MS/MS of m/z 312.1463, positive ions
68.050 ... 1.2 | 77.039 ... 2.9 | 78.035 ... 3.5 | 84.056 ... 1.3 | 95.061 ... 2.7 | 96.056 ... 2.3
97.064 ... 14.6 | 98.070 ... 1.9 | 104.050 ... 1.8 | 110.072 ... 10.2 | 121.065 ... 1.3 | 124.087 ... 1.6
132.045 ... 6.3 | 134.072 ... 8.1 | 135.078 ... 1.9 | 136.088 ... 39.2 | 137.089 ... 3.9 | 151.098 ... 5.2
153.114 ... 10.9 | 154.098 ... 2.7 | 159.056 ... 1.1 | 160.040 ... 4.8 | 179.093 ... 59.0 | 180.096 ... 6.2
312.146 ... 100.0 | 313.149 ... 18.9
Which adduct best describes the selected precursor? [M+H]+
Monoisotopic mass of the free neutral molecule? 311.1382
Molecular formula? C16H17N5O2
Identify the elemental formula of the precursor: C16H18N5O2+
Determine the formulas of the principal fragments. 179.093 C8H11N4O+; 153.114 C7H13N4+; 151.098 C7H11N4+; 136.088 C7H10N3+; 134.072 C7H8N3+; 132.045 C8H6NO+; 110.072 C5H8N3+; 97.064 C6H9O+
Fingerprint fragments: 77.039 = phenyl
Structure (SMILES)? Cc1nnc2n1CC(NC(=O)Cc1noc3ccccc13)CC2
Which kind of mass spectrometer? Bruker timsTOF Pro 2
Collision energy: 20/40/60 eV combined
Collision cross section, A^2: 170.9
